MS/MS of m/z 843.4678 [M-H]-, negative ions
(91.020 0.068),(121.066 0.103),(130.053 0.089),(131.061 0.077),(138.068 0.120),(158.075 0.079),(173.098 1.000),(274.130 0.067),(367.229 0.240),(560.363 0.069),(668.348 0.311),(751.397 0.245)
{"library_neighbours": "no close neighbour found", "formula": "C43H65FN6O10", "precursor_ion": "C43H64FN6O10-", "fragments": "367.229 C21H32FO4-, 121.066 C8H9O-", "smiles": "CCC1OC(=O)C(C)(F)C(=O)C(C)C(OC2OC(C)CC(N(C)C)C2O)C(C)(OC)CC(C)C(=O)C(C)C2N(CCCCn3cc(-c4cccc(N)c4)nn3)C(=O)OC12C", "name": "Solithromycin", "instrument": "Orbitrap ID-X", "collision_energy": "merged NCE 15/20/60"}
